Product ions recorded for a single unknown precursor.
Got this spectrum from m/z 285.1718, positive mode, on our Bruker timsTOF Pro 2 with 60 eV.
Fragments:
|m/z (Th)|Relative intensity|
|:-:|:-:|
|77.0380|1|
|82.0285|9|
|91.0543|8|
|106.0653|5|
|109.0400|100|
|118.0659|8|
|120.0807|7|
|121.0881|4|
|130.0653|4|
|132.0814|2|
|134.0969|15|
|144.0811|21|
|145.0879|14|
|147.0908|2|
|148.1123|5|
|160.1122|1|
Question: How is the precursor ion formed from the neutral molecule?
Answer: [M+H]+
Question: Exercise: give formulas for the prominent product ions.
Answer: 144.0811 C10H10N+, 134.0969 C9H12N+, 109.0400 C5H5N2O+
Question: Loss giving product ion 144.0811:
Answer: C6H11N3O
Question: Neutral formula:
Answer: C16H20N4O
Question: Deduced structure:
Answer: Cc1[nH]ncc1C(=O)N1Cc2ccccc2N(C)CC1C
Question: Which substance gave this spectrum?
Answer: 1,3-dimethyl-4-(5-methyl-1H-pyrazole-4-carbonyl)-2,3,4,5-tetrahydro-1H-1,4-benzodiazepine
